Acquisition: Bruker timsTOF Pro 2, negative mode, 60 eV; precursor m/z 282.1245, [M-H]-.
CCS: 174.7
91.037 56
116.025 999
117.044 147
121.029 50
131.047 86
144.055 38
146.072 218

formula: C16H17N3O2
rdbe: 10
groups: phenol; methoxy; nitrile; benzene ring; pyridine
name: 2-{[(3-hydroxy-4-methoxyphenyl)methyl](methyl)amino}-6-methylpyridine-3-carbonitrile
smiles: COc1ccc(CN(C)c2nc(C)ccc2C#N)cc1O
